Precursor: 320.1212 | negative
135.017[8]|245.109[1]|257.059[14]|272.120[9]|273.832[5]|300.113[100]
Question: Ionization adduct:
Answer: [M-H]-
Question: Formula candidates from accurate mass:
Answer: C16H17F2N3O2 (-1.3 ppm), C8H19ClF3N7O (-2.2 ppm), C13H24ClN3O2S (+2.2 ppm), C11H15N9O3 (-4.1 ppm); 44 CHNOPSFCl formulas within 10 ppm
Question: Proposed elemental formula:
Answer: C16H17F2N3O2
Question: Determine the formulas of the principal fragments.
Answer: 300.113 C16H15FN3O2-, 272.120 C15H15FN3O-
Question: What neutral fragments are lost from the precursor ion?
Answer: FH (hydrogen fluoride) to 300.113
Question: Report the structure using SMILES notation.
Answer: CCCOc1cncc(NC(=O)C(N)c2ccc(F)cc2F)c1
Question: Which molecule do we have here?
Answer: 2-amino-2-(2,4-difluorophenyl)-N-(5-propoxypyridin-3-yl)acetamide
Question: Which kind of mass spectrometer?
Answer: Bruker timsTOF Pro 2
Question: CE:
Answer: 20 eV
Question: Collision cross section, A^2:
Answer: 196.8
